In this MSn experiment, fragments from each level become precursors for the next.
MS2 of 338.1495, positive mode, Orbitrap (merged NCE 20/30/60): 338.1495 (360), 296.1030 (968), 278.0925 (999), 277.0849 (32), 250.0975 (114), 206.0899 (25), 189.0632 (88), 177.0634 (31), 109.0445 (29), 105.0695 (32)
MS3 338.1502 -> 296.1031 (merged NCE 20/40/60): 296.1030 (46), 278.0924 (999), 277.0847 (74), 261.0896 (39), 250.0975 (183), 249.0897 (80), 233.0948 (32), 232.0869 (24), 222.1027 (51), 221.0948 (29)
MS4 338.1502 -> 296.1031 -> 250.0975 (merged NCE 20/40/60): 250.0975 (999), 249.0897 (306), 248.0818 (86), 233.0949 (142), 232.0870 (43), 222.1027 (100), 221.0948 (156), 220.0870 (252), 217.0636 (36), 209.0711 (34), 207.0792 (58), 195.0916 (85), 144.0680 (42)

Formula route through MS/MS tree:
C19H20N3O3+ -(C3H6)-> C16H14N3O3+ -(CH2O2)-> C15H12N3O+
{"adduct": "[M+H]+", "formula": "C19H19N3O3", "name": "PROPAN-2-YL 4-[(4-HYDROXYPHENYL)AMINO]-7-METHYL-1,8-NAPHTHYRIDINE-3-CARBOXYLATE", "smiles": "Cc1ccc2c(Nc3ccc(O)cc3)c(C(=O)OC(C)C)cnc2n1"}
